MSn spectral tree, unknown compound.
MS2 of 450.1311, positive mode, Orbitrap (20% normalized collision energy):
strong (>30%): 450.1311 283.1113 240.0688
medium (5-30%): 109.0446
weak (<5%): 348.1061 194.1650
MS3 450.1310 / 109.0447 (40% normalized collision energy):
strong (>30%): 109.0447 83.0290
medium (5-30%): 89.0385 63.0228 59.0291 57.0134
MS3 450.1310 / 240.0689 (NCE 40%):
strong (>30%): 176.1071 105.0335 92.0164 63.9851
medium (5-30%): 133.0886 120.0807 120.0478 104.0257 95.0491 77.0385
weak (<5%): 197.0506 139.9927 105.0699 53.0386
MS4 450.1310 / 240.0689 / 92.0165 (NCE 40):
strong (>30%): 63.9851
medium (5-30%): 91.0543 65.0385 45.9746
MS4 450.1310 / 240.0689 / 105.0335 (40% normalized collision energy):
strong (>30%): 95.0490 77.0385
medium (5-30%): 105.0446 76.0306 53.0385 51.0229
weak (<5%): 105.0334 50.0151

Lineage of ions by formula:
C21H25FN3O3S2+, minus C14H19N3O3S2 gives C7H6F+
C21H25FN3O3S2+, minus C10H11FN2S gives C11H14NO3S+, minus C9H8O2 gives C2H6NOS+
C21H25FN3O3S2+, minus C10H11FN2S gives C11H14NO3S+, minus C4H9NO2S gives C7H5O+
1. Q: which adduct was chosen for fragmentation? [M+H]+
2. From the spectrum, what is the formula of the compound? C21H24FN3O3S2
3. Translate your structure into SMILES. CCN(CC)S(=O)(=O)c1ccc(C(=O)N2CCN=C2SCc2cccc(F)c2)cc1
